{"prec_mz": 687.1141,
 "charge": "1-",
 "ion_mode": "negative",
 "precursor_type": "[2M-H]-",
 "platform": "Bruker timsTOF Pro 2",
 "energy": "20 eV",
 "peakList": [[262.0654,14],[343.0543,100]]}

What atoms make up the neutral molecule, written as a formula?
C12H16N4O4S2
Structure, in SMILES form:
NS(=O)(=O)Cc1ccc(NS(=O)(=O)c2c(C)n[nH]c2C)cc1
